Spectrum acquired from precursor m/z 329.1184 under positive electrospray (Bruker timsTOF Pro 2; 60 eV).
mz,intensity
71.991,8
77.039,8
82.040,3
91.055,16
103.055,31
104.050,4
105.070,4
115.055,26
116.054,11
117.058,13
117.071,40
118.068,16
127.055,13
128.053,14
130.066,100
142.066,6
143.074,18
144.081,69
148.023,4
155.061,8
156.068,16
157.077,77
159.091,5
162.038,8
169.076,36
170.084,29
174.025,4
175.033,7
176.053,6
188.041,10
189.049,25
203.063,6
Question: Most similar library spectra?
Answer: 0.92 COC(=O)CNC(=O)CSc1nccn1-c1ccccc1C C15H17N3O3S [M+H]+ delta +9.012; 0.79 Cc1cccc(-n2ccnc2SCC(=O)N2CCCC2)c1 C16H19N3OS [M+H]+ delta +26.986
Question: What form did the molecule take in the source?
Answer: [M+H]+
Question: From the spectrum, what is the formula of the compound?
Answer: C15H16N6OS
Question: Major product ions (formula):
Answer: 189.049 C10H9N2S+, 157.077 C10H9N2+, 91.055 C7H7+
Question: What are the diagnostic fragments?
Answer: 77.039 = phenyl
Question: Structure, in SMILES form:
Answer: Cc1ccccc1-n1ccnc1SCC(=O)NCc1c[nH]nn1
Question: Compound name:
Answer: 2-{[1-(2-methylphenyl)-1H-imidazol-2-yl]sulfanyl}-N-[(1H-1,2,3-triazol-4-yl)methyl]acetamide
